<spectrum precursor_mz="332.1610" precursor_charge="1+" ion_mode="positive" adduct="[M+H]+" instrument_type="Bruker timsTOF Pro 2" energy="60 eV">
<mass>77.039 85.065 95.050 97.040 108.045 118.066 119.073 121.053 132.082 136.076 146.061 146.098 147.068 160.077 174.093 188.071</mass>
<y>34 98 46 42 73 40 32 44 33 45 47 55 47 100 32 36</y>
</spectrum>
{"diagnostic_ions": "77.039 = phenyl", "formula": "C17H21N3O4", "rdbe": "9", "smiles": "COCCC1(C(=O)Nc2ccc(OCc3noc(C)n3)cc2)CC1"}
